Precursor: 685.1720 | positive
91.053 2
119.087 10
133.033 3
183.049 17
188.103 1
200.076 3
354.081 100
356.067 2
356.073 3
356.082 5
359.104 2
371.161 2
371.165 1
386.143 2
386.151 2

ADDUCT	[2M+Na]+
FORMULA	C14H21NO4S2
FRAGMENTS	354.081 C14H21NNaO4S2+, 133.033 C5H9O2S+, 119.087 C9H11+
SMILES	C1CS(=O)(=O)CC1(C)NS(=O)(=O)c1ccc(CCC)cc1
INSTRUMENT	Bruker timsTOF Pro 2
COLLISION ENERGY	60 eV
CCS	260.4
